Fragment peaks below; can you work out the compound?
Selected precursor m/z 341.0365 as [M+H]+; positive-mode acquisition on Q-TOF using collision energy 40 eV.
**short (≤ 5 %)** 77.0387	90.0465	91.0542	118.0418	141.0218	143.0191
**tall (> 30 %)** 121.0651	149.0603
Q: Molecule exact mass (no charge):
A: 340.0285
Q: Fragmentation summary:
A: 149.0603 C9H9O2+; 121.0651 C8H9O+; 91.0542 C7H7+
Q: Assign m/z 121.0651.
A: C8H9O+
Q: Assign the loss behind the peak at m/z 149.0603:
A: C5H5ClN2O2S
Q: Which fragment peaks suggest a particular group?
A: 91.0542 = benzyl/tropylium; 77.0387 = phenyl
Q: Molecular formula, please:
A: C14H13ClN2O4S
Q: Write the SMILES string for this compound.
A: COC(=O)c1ccc(CS(=O)(=O)Nc2ncccc2Cl)cc1
